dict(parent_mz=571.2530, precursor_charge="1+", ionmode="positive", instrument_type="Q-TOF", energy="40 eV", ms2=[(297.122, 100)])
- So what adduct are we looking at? [2M+Na]+
- Which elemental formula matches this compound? C15H18N2O3
